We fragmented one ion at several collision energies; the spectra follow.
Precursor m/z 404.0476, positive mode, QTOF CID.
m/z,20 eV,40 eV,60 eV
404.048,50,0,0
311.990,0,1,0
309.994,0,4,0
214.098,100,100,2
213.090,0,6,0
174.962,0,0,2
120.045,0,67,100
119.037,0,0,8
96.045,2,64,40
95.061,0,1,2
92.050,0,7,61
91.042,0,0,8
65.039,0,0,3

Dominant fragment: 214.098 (C12H12N3O+) at low energy, 120.045 (C7H6NO+) at high energy.
Q: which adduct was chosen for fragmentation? [M+H]+
Assign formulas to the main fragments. 214.098 C12H12N3O+, 120.045 C7H6NO+, 92.050 C6H6N+
Elemental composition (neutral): C18H14ClN3O4S
Q: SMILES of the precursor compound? O=C(Nc1ccncc1)c1cccc(NS(=O)(=O)c2cccc(Cl)c2O)c1
